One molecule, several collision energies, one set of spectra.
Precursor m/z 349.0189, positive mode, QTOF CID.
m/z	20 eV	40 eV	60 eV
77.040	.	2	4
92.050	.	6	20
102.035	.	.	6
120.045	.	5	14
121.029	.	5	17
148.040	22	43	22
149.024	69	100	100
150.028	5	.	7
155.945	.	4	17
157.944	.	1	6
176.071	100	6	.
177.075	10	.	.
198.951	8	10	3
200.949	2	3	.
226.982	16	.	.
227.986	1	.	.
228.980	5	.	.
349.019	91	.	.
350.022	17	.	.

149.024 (C8H5O3+) becomes the base peak at high energy, while 176.071 (C10H10NO2+) holds that role at low energy.
ADDUCT	[M+H]+
FRAGMENTS	226.982 C8H8BrN2O+, 176.071 C10H10NO2+, 155.945 C5H3BrN+, 149.024 C8H5O3+, 148.040 C8H6NO2+, 121.029 C7H5O2+, 120.045 C7H6NO+
FORMULA	C15H13BrN2O3
SMILES	CCN(C(=O)c1cccc2c1OCO2)c1ccc(Br)cn1
